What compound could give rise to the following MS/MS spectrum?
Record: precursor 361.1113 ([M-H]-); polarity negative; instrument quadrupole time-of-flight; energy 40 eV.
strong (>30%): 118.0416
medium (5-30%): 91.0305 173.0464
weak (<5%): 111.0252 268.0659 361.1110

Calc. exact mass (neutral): 362.1179
What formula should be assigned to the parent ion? C20H14FN4O2-
Label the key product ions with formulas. 173.0464 C8H5N4O-; 118.0416 C6H4N3-
m/z 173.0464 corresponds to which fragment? C8H5N4O-
From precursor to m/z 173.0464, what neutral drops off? C12H9FO
Molecular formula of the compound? C20H15FN4O2
rdbe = 15
Structural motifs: amide; benzene ring; pyridine; aryl fluoride
Which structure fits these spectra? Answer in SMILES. O=C(NCc1nnc2ccccn12)c1ccc(Oc2ccc(F)cc2)cc1
